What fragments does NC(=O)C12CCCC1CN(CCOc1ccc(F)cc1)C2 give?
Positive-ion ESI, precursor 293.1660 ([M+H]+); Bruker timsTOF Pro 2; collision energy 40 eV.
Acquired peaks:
79.0545 [8] <C6H7+> | 80.0497 [6] <C5H6N+> | 81.0703 [21] <C6H9+> | 82.0775 [11] <C6H10+> | 108.0814 [95] | 110.0960 [12] <C7H12N+> | 112.0763 [18] <C6H10NO+> | 122.0973 [15] | 136.1127 [31] | 137.1200 [23] <C9H15N+> | 139.0563 [10] <C8H8FO+> | 148.1127 [9] | 165.1155 [17] | 168.0826 [21] <C9H11FNO+> | 248.1455 [100] <C15H19FNO+> | 276.1410 [10] <C16H19FNO2+>
